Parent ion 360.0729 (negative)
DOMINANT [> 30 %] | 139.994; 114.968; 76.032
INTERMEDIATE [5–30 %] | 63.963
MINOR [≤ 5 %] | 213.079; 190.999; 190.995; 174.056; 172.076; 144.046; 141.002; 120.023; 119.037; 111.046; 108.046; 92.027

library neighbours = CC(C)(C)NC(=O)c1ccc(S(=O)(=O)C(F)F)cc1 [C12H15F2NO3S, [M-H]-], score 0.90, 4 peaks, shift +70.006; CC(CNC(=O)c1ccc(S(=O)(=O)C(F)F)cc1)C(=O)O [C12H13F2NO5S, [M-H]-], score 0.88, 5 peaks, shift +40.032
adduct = [M-H]-
formula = C15H17F2NO5S
fragments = 139.994 C6H4O2S-; 114.968 CHF2O2S-; 76.032 C6H4-
smiles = COC(=O)C1CCCC1NC(=O)c1ccc(S(=O)(=O)C(F)F)cc1
name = methyl 2-(4-difluoromethanesulfonylbenzamido)cyclopentane-1-carboxylate
instrument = Bruker timsTOF Pro 2
collision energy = 60 eV
ccs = 180.2
